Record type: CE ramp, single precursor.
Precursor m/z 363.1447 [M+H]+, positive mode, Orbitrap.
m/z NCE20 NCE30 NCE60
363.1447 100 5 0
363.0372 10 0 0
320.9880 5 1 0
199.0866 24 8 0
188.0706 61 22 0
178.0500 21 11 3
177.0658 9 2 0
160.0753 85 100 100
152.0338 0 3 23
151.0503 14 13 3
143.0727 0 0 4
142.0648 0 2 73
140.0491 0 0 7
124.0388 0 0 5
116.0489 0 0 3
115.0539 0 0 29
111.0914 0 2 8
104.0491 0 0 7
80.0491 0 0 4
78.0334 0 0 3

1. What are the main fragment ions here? 199.0866 C12H11N2O+; 151.0503 C7H7N2O2+; 142.0648 C10H8N+
2. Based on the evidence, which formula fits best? C20H18N4O3
3. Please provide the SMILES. Cc1cc2ccccc2nc1C(=O)N1CC2CC1C2c1ocnc1C(N)=O
